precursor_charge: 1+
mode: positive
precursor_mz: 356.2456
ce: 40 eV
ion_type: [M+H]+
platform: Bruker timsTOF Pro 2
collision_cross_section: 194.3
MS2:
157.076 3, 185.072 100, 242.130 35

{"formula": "C20H29N5O", "fragments": "242.130 C14H16N3O+, 185.072 C11H9N2O+", "rdbe": "9", "groups": "amide, tertiary amine, benzene ring, piperazine, pyrazole", "smiles": "CCN1CCN(CCCNC(=O)c2ccc(-n3cc(C)cn3)cc2)CC1"}
